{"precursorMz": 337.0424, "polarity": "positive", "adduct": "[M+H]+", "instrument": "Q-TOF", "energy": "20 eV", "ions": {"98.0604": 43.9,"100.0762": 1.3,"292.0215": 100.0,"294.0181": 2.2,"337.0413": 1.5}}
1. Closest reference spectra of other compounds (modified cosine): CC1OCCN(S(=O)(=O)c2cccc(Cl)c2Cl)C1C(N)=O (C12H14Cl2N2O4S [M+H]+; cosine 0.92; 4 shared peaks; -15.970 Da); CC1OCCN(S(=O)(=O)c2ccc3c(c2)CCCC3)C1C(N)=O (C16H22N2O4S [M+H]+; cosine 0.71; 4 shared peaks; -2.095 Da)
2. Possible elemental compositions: C12H14ClFN2O4S (+1.3 ppm), C8H15F2N2O6PS (-1.6 ppm), C17H14Cl2O3 (+9.3 ppm); 120 CHNOPSFCl formulas within 10 ppm
3. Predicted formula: C12H14ClFN2O4S
4. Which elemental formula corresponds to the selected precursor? C12H15ClFN2O4S+
5. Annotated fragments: 292.0215 C11H12ClFNO3S+; 98.0604 C5H8NO+
6. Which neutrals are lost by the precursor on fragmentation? CH3NO (formamide (or NH3 + CO)) to 292.0215
7. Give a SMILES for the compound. CC1OCCN(S(=O)(=O)c2ccc(F)c(Cl)c2)C1C(N)=O
